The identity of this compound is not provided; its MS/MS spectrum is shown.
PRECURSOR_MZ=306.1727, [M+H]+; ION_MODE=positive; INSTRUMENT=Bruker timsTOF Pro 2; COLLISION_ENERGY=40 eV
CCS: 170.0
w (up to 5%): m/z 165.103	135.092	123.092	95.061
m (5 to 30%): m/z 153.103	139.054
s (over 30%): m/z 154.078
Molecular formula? C15H20FN5O. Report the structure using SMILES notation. CCc1ncnc(NCC2CCOC2c2cnn(C)c2)c1F. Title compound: rac-6-ethyl-5-fluoro-N-{[(2R,3S)-2-(1-methyl-1H-pyrazol-4-yl)oxolan-3-yl]methyl}pyrimidin-4-amine.
